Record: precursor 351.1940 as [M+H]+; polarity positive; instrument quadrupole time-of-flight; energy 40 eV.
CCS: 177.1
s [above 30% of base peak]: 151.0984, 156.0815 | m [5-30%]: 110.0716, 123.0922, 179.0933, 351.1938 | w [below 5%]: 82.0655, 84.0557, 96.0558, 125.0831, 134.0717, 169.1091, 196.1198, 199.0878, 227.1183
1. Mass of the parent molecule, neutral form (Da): 350.1855
2. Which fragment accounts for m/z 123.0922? C7H11N2+
3. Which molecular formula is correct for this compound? C19H22N6O
4. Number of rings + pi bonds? 12
5. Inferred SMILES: c1(C)nnc2n1CC(C(=O)NCCc1cccc3cccnc13)N(C)C2
